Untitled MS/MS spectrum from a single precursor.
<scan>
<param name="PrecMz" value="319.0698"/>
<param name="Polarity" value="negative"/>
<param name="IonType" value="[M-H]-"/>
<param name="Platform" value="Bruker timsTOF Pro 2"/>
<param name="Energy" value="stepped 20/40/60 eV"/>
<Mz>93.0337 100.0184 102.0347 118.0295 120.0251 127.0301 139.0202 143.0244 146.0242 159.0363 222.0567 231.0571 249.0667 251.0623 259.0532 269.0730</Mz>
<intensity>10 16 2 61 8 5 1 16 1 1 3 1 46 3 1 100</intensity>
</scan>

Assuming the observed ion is [M-H]-, M is 319.0698 + 1.0073 = 320.0771 Da.
Elemental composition C16H11F3N2O2 (-0.6 ppm, RDBE 11), picked from 81 formulas within 10 ppm.
Consistent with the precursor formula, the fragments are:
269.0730 C15H10FN2O2-, loss of CF2
249.0667 C15H9N2O2-, loss of CHF3
127.0301 C8H3N2-, loss of C8H7F3O2
120.0251 C7H3FN-, loss of C9H7F2NO2
118.0295 C7H4NO-, loss of C9H6F3NO
100.0184 C7H2N-, loss of C9H8F3NO2
93.0337 C6H5O-, loss of C10H5F3N2O
Fragment-to-structure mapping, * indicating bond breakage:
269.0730 *Oc1ccccc1C(=O)NCc1ccc(C#N)cc1F
249.0667 *Oc1ccccc1C(=O)NCc1ccc(C#N)cc1*
127.0301 *NCc1ccc(C#N)cc1*
120.0251 *c1ccc(C#N)cc1F
Record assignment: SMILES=c1cc(CNC(=O)c2ccccc2OC(F)F)c(F)cc1C#N; formula=C16H11F3N2O2
